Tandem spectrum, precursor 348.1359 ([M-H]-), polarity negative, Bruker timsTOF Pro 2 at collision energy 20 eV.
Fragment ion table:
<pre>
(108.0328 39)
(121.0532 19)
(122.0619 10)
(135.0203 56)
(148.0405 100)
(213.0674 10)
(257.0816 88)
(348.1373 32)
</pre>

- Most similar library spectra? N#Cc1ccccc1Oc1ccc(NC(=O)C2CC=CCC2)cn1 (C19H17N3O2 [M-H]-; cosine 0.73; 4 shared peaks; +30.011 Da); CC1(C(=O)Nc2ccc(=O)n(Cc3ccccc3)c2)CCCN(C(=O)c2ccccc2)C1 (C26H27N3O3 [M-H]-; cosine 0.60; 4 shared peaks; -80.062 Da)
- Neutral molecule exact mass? 349.1426
- Which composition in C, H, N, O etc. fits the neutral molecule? C20H19N3O3
- Formula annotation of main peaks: 257.0816 C13H11N3O3-; 148.0405 C8H6NO2-; 135.0203 C6H3N2O2-; 122.0619 C7H8NO-; 121.0532 C7H7NO-; 108.0328 C5H4N2O-
- What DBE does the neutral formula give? 13
- Inferred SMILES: O=C(NCc1cccc(O)c1)Nc1ccc(OCc2ccccc2)nc1
